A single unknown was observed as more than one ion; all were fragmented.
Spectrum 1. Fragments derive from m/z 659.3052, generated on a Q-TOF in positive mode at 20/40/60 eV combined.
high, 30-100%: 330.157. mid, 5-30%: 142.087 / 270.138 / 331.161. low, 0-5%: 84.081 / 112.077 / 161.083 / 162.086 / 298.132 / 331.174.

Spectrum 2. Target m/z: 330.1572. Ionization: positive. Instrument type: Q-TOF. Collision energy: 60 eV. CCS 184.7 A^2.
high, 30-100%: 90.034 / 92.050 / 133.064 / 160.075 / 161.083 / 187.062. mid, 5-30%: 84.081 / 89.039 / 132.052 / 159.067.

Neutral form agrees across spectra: 329.1490 from 659.3052 as [2M+H]+, 329.1499 from 330.1572 as [M+H]+.
Anyone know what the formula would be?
C16H19N5O3
Major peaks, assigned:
from the [2M+H]+ precursor, 330.157 C16H20N5O3+, 161.083 C8H9N4+, 142.087 C7H12NO2+, 84.081 C5H10N+
Give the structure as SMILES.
COC(=O)N1CCCC(C(=O)Nc2cccc(-n3cnnc3)c2)C1
